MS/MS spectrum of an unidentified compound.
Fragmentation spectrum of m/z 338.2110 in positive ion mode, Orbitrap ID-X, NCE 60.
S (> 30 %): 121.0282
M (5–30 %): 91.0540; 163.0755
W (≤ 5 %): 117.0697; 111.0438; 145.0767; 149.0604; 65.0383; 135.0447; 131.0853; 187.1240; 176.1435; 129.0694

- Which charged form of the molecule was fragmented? [M+H]+
- Exact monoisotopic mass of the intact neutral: 337.2042
- Which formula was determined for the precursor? C22H28NO2+
- Seeing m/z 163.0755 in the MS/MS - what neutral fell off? C12H17N
- Neutral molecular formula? C22H27NO2
- Note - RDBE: 10
- List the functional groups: amide, benzene ring, piperidine
- Structure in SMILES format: c1(CC2CCN(C(=O)c3ccc(OCCC)cc3)CC2)ccccc1
